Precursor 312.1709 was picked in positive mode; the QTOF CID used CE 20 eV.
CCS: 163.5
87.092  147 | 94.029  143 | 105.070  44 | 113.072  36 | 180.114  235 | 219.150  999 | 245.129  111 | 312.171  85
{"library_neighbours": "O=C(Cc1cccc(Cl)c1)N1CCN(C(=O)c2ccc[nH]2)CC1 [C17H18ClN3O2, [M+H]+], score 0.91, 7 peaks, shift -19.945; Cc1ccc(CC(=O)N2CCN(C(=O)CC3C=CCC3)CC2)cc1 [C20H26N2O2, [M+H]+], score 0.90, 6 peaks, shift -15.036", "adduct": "[M+H]+", "candidate_formulas": "C18H21N3O2 (+0.8 ppm), C17H26ClNO2 (-5.1 ppm), C10H26ClN7S (-7.3 ppm), C14H17N9 (+9.4 ppm); 25 CHNOPSFCl formulas within 10 ppm", "formula": "C18H21N3O2", "fragments": "245.129 C14H17N2O2+, 219.150 C13H19N2O+, 180.114 C9H14N3O+, 94.029 C5H4NO+, 87.092 C4H11N2+", "smiles": "O=C(CCc1ccccc1)N1CCN(C(=O)c2ccc[nH]2)CC1"}
